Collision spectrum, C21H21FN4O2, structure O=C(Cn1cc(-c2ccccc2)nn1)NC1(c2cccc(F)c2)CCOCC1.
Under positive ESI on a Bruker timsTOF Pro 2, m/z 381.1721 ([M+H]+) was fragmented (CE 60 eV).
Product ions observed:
91.0548 : 41
103.0547 : 17
104.0511 : 9
109.0452 : 100
118.0656 : 9
121.0453 : 18
123.0610 : 11
134.0527 : 11
135.0607 : 13
147.0632 : 12
149.0765 : 26
Ion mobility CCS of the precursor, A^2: 196.3
